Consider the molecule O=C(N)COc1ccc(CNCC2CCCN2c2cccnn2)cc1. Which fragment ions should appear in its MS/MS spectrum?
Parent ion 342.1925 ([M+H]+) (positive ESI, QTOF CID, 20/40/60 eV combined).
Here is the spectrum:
107.049 (100)
162.103 (43)
164.071 (62)
342.193 (49)
Collision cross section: 173.4
